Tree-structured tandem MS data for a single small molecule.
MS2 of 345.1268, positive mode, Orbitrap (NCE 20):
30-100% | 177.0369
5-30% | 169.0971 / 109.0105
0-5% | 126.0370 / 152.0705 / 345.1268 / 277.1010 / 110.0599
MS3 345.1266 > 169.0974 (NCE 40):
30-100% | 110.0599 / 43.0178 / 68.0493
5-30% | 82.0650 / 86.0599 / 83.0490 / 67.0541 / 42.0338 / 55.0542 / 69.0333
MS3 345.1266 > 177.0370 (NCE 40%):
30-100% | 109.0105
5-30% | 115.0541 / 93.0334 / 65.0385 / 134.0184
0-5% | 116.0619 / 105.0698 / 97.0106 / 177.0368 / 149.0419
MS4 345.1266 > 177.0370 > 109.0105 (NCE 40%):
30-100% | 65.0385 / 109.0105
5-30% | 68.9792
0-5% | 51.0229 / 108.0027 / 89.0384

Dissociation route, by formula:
C18H21N2O3S+ -(C10H8OS)-> C8H13N2O2+
C18H21N2O3S+ -(C8H12N2O2)-> C10H9OS+ -(C4H4O)-> C6H5S+
{"adduct": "[M+H]+", "formula": "C18H20N2O3S", "smiles": "Cc1noc(C)c1CCC(=O)NCC(c1ccsc1)c1ccco1"}
